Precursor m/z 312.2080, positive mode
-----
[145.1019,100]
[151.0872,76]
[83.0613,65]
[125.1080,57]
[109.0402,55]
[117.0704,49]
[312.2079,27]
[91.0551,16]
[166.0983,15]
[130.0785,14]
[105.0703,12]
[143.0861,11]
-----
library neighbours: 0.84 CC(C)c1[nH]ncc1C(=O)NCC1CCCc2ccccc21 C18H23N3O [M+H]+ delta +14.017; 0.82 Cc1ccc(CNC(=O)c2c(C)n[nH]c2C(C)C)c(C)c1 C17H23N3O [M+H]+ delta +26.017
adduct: [M+H]+
neutral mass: 311.1998
candidate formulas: C9H26FN9S (-2.8 ppm), C19H25N3O (+3.1 ppm), C15H31ClFNO2 (-6.5 ppm); 14 CHNOPSFCl formulas within 10 ppm
formula: C19H25N3O
fragments: 151.0872 C8H11N2O+; 145.1019 C11H13+; 125.1080 C7H13N2+; 109.0402 C5H5N2O+; 83.0613 C4H7N2+
smiles: Cc1n[nH]c(C(C)C)c1C(=O)NCC1CCCc2ccccc21
name: 3-methyl-5-(propan-2-yl)-N-[(1,2,3,4-tetrahydronaphthalen-1-yl)methyl]-1H-pyrazole-4-carboxamide
instrument: Bruker timsTOF Pro 2
collision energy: 40 eV
